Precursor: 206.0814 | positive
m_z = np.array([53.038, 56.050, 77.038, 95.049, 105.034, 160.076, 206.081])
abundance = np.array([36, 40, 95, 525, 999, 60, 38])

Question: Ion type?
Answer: [M+H]+
Question: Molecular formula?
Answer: C11H11NO3
Question: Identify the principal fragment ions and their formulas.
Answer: 160.076 C10H10NO+; 105.034 C7H5O+; 77.038 C6H5+; 56.050 C3H6N+; 53.038 C4H5+
Question: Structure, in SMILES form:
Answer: O=C(O)C1CCN1C(=O)c1ccccc1
Question: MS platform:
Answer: Orbitrap ID-X
Question: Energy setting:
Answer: stepped or merged NCE 20/30/60
